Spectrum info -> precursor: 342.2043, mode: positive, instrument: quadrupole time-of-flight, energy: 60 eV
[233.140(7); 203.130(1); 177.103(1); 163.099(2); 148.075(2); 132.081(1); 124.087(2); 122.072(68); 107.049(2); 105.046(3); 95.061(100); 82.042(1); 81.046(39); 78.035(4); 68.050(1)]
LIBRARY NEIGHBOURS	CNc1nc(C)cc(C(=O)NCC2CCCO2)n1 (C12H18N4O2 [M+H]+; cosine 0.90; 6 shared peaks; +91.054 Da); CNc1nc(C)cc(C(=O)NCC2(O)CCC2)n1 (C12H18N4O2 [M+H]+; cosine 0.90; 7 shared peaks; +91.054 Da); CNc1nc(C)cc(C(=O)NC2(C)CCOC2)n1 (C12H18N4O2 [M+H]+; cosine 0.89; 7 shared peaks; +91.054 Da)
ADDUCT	[M+H]+
CANDIDATE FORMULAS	C17H23N7O (+1.8 ppm), C22H25F2N (+4.4 ppm), C21H27NO3 (-6.1 ppm), C13H29ClFN5O2 (-6.9 ppm); 32 CHNOPSFCl formulas within 10 ppm
FORMULA	C17H23N7O
SMILES	CNc1nc(C)cc(C(=O)N2CCCC2Cn2cc(C3CC3)nn2)n1
